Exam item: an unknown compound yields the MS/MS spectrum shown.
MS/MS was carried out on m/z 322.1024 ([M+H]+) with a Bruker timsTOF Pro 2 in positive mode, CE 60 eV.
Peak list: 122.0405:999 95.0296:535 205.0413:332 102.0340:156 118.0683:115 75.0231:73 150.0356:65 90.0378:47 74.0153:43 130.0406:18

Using [M+H]+, the arithmetic 322.1024 - 1.0073 gives 321.0951 Da for M.
Taking C15H16FN3O2S from the 59 candidates at 10 ppm (+1.2 ppm error, RDBE 9).
The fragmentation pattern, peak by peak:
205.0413 C10H6FN2O2+, loss of C5H11NS
118.0683 C5H12NS+, loss of C10H5FN2O2
95.0296 C6H4F+, loss of C9H13N3O2S
90.0378 C3H8NS+, loss of C12H9FN2O2
75.0231 C6H3+, loss of C9H14FN3O2S
Record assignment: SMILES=O=C(c1nn(-c2ccccc2F)cc1O)N1CCCSCC1; formula=C15H16FN3O2S
